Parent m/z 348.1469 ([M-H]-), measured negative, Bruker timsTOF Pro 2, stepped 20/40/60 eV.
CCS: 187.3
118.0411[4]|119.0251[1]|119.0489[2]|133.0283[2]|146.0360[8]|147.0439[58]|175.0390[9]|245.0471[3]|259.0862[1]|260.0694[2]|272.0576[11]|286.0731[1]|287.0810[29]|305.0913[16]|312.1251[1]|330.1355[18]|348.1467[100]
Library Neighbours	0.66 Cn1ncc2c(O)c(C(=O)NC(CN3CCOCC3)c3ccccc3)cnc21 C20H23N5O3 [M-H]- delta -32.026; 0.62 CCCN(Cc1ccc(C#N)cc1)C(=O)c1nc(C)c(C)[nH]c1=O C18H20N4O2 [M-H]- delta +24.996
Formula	C19H19N5O2
Smiles	CC(C)N(Cc1ccc(C#N)cc1)C(=O)c1cnc2c(cnn2C)c1O
